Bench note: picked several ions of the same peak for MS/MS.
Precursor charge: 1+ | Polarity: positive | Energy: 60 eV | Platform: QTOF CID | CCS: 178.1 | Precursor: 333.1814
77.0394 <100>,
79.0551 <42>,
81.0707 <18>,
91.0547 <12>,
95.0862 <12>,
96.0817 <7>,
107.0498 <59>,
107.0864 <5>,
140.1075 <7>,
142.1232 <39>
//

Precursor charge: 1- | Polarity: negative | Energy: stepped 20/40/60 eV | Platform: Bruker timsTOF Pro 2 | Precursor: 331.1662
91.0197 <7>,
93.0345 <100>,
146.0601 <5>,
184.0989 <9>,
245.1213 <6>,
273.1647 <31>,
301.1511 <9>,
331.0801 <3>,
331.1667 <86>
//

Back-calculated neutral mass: 332.1741 from 333.1814 as [M+H]+; 332.1735 from 331.1662 as [M-H]-.
1. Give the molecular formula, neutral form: C18H24N2O4
2. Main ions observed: from the [M-H]- precursor, 146.0601 C9H8NO-, 93.0345 C6H5O-, 91.0197 C6H3O-
3. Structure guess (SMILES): O=C(COc1ccccc1)NCC(=O)N1CCCC2(CCOC2)C1
